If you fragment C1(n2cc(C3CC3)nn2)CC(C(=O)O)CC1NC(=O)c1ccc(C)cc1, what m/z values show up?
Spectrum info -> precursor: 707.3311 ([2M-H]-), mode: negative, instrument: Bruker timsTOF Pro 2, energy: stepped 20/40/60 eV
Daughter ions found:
# m/z (Th)|int|Annotation
353.1617|100|C19H21N4O3-
244.0976|3|C14H14NO3-
134.0610|9|C8H8NO-
